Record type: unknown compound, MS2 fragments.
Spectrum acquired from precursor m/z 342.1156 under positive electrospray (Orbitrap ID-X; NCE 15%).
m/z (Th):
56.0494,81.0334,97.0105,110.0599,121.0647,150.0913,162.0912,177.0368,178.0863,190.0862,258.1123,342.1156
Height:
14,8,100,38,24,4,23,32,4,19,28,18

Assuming [M+H]+, what neutral mass results? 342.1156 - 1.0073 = 341.1083 Da.
Within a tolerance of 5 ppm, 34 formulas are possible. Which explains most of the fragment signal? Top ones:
C9H17F2N7O3S +0.5 ppm, 100%
C19H19NO3S -0.7 ppm, 100%
C10H21FN5O3PS -1.0 ppm, 100%
C13H20N5O2PS +2.3 ppm, 91%
C16H20FNO4S -4.1 ppm, 100%
Equal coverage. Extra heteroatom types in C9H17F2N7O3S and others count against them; C19H19NO3S stands (-0.7 ppm, RDBE 11).
With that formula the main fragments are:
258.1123 C15H16NO3+, loss of C4H4S
190.0862 C11H12NO2+, loss of C8H8OS
177.0368 C10H9OS+, loss of C9H11NO2
162.0912 C10H12NO+, loss of C9H8O2S
150.0913 C9H12NO+, loss of C10H8O2S
121.0647 C8H9O+, loss of C11H11NO2S
110.0599 C6H8NO+, loss of C13H12O2S
97.0105 C5H5S+, loss of C14H15NO3
81.0334 C5H5O+, loss of C14H15NO2S
With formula C19H19NO3S, the structure that explains the spectrum is CC(Oc1ccccc1)C(=O)N(Cc1ccoc1)Cc1cccs1.
